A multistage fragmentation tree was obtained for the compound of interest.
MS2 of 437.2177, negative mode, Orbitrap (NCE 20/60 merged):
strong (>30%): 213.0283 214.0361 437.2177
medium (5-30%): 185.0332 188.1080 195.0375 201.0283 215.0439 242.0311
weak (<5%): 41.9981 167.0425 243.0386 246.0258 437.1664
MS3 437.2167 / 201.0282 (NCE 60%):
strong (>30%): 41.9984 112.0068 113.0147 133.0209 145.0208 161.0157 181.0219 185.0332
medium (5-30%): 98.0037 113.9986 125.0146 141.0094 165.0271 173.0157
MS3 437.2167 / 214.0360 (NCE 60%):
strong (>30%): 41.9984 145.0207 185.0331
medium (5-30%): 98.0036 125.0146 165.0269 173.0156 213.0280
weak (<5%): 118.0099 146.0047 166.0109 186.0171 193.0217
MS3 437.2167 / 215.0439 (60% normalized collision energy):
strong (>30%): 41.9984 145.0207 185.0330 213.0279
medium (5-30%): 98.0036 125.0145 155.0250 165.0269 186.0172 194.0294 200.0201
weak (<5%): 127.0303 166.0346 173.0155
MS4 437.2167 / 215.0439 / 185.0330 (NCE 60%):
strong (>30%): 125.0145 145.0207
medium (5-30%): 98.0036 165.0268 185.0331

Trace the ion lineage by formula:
C22H28F3N4O2-, minus C14H24N2O gives C8H4F3N2O-
C22H28F3N4O2-, minus C13H23N2O gives C9H5F3N2O-
C22H28F3N4O2-, minus C13H22N2O gives C9H6F3N2O-, minus CH2O gives C8H4F3N2-
- How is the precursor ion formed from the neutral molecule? [M-H]-
- Determine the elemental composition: C22H29F3N4O2
- Inferred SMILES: CC(C(=O)N1CC(=O)Nc2cc(C(F)(F)F)ccc21)N1CCCC2(CCN(C)CC2)C1
